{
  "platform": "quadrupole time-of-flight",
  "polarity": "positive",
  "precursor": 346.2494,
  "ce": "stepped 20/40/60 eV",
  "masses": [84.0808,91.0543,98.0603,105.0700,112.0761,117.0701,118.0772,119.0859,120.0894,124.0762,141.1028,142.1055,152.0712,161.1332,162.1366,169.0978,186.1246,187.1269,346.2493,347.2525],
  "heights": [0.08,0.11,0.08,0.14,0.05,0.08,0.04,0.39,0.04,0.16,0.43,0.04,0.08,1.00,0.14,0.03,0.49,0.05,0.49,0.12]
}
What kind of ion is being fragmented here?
[M+H]+
Neutral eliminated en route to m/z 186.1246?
C12H16
Diagnostic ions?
91.0543 = benzyl/tropylium, 84.0808 = tetrahydropyridinium (piperidine type)
Best-fit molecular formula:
C20H31N3O2
RDBE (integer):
7
Compound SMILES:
CC(C)Cc1ccc(C(C)NC(=O)CN2CCCC(C(N)=O)C2)cc1
